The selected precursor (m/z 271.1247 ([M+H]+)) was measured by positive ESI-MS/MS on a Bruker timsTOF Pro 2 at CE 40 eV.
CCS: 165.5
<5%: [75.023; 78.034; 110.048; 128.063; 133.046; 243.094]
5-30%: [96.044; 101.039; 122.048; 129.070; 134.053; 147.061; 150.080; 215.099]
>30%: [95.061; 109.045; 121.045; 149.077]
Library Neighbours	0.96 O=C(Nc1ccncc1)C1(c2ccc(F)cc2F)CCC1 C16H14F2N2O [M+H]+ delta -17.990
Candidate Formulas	C8H17ClF2N6 (+1.1 ppm), C10H23ClN2O2S (+2.0 ppm), C16H15FN2O (+2.2 ppm), C16H18N2S (-6.1 ppm), C19H14N2 (+6.4 ppm); 23 CHNOPSFCl formulas within 10 ppm
Formula	C16H15FN2O
Diagnostic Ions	109.045 = fluorobenzyl
Smiles	O=C(Nc1ccncc1)C1(c2ccc(F)cc2)CCC1
